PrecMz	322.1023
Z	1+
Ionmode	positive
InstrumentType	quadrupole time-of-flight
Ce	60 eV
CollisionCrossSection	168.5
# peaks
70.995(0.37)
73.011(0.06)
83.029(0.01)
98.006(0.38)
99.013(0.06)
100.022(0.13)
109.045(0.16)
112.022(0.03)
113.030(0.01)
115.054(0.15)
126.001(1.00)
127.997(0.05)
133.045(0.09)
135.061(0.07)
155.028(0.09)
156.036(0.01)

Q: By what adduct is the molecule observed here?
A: [M+H]+
Q: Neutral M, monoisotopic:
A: 321.0947
Q: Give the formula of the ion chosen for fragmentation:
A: C15H17FN3O2S+
Q: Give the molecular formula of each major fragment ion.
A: 126.001 C5H4NOS+; 109.045 C7H6F+; 98.006 C4H4NS+
Q: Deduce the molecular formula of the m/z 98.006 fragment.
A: C4H4NS+
Q: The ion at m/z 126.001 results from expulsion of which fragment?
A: C10H13FN2O
Q: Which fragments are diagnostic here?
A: 109.045 = fluorobenzyl
Q: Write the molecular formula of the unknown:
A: C15H16FN3O2S
Q: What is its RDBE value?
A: 9
Q: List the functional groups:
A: amide; benzene ring; thiazole; aryl fluoride
Q: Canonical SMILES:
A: Cc1ncsc1C(=O)NCC(Cc1ccc(F)cc1)C(N)=O
